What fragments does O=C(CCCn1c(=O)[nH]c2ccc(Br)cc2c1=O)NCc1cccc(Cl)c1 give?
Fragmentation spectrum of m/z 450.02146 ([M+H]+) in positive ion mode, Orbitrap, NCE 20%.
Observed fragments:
125.01502 ... 7; 142.04163 ... 12; 210.06836 ... 2; 280.99231 ... 13; 308.98737 ... 100; 450.02219 ... 7
